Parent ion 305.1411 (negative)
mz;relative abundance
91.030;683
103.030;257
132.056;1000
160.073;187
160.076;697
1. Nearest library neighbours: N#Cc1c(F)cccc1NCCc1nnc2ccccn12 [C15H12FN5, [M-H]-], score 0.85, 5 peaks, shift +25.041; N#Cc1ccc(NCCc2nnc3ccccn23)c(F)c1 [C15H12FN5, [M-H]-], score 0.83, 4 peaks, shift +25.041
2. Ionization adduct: [M-H]-
3. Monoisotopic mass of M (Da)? 306.1481
4. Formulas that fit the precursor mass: C18H18N4O (+1.0 ppm), C14H23FO6 (+1.7 ppm), C17H23ClN2O (-4.9 ppm), C11H15FN10 (+6.1 ppm), C15H24F2O2S (+6.1 ppm); 28 CHNOPSFCl formulas within 10 ppm
5. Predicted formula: C18H18N4O
6. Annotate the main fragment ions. 160.076 C10H10NO-, 132.056 C7H6N3-, 103.030 C6H3N2-
7. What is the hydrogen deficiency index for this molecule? 12
8. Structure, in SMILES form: O=C(NCCc1nnc2ccccn12)C1CC1c1ccccc1
9. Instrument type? Bruker timsTOF Pro 2
10. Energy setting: stepped 20/40/60 eV
11. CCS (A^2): 181.0
